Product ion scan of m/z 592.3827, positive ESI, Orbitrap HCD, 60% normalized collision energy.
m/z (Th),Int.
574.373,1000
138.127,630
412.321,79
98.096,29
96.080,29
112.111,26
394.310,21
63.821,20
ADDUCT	[M+H]+
CANDIDATE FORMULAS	C34H54FNO4S (-0.6 ppm), C24H50ClF4N9O (-1.5 ppm), C33H53NO8 (-2.9 ppm), C36H56Cl2FN (-3.3 ppm); 81 CHNOPSFCl formulas within 5 ppm
FORMULA	C33H53NO8
NEUTRAL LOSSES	H2O (water) to 574.373; C6H12O6 (a hexose) to 412.321
CLASS	Steroids and steroid derivatives
GROUPS	ketone, alcohol, tertiary amine, glycoside, piperidine
SMILES	CC1CCC2N(C1)CC1C3CC4C(CC(=O)C5CC(OC6OC(CO)C(O)C(O)C6O)CCC54C)C3CCC1C2(C)O
NAME	Imperialine 3-beta-D-glucoside
REPORTED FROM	Fritillaria eduardii
